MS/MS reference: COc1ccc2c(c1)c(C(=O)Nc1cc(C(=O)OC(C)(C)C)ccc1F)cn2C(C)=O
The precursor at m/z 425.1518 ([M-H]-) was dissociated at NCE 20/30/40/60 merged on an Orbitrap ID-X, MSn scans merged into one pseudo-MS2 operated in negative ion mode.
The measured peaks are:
363.1334:100 292.0480:87 307.0713:50 248.0584:41 156.0329:38 157.0407:9 348.1101:8 118.0298:6 349.0815:6 262.0742:6 247.0506:5 220.0637:4
